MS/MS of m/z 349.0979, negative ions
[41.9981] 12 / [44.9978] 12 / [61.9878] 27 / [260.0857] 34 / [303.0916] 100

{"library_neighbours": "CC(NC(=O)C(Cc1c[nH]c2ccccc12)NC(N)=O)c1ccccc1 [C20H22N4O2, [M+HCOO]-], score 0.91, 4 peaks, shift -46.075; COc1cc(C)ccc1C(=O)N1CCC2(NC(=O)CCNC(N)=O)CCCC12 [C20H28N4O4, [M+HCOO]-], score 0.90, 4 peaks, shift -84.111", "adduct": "[M+HCOO]-", "formula": "C14H16N4O2S", "diagnostic_ions": "41.9981 = cyanate", "smiles": "NC(=O)c1ccc(C(=O)N2CCC(c3ncc[nH]3)CC2)s1", "instrument": "Orbitrap ID-X", "collision_energy": "20% (normalized)"}
